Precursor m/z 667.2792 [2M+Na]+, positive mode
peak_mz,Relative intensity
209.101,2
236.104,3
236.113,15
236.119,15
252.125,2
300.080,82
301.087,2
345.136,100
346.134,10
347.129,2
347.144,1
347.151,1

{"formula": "C15H22N4O2S", "precursor_ion": "C30H44N8NaO4S2+", "groups": "tertiary amine, aniline nitrogen, sulfonamide, benzene ring, imidazole", "name": "N-{2-[(dimethylamino)methyl]phenyl}-1-(propan-2-yl)-1H-imidazole-4-sulfonamide", "smiles": "CC(C)n1cnc(S(=O)(=O)Nc2ccccc2CN(C)C)c1", "instrument": "Bruker timsTOF Pro 2", "collision_energy": "stepped 20/40/60 eV", "ccs": "258.3"}
